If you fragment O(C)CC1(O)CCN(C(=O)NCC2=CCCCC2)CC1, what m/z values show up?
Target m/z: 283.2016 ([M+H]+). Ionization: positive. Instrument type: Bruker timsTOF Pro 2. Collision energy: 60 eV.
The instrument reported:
# >30%
96.0812 [C6H10N+] 81.0579 [C5H7N+] 80.0508 [C5H6N+] 77.0394 [C6H5+]
# 5-30%
94.0658 [C6H8N+] 79.0548 [C6H7+] 95.0860 [C7H11+] 67.0548 [C5H7+]
